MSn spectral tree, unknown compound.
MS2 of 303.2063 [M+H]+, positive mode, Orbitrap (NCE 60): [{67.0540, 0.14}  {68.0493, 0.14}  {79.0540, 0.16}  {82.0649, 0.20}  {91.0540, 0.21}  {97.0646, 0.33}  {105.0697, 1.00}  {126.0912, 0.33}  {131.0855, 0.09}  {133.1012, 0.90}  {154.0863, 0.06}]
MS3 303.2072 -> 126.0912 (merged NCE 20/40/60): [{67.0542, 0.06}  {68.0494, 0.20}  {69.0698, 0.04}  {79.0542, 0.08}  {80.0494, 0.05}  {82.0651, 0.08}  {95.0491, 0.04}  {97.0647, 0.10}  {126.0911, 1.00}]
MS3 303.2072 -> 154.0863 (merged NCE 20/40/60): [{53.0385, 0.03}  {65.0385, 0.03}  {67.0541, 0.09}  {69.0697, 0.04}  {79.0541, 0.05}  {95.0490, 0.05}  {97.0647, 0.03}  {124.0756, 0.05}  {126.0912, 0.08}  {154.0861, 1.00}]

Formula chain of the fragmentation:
C18H27N2O2+ -(C11H15NO)-> C7H12NO+
C18H27N2O2+ -(C10H15N)-> C8H12NO2+
FORMULA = C18H26N2O2
SMILES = CC(C)c1ccc(CNC(=O)C23CCOCC2CNC3)cc1
